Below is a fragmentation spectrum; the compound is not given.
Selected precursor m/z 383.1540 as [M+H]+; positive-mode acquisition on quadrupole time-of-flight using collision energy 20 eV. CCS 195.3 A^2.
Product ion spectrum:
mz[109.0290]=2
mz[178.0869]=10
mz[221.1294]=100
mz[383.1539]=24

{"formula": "C20H22N4O2S", "smiles": "C1CN(Cc2nnc(-c3ccccc3)s2)CCC1NC(=O)c1ccoc1C"}
